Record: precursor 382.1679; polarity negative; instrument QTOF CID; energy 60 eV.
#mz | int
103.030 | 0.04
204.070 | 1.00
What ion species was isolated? [M-H]-. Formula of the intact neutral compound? C23H21N5O. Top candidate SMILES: Cn1nc(C2CC2)cc1CNC(=O)c1cc(-c2ccncc2)nc2ccccc12.
